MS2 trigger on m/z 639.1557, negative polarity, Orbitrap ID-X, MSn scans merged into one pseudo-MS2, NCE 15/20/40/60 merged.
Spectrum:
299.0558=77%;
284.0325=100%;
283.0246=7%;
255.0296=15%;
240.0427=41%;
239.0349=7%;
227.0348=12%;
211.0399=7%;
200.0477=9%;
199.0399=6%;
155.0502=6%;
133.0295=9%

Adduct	[M+HCOO]-
Formula	C27H30O15
Smiles	COc1c(OC2OC(COC3OCC(O)C(O)C3O)C(O)C(O)C2O)cc2occ(-c3ccc(O)cc3)c(=O)c2c1O
Name	Tectorigenin 7-O-xylosylglucoside
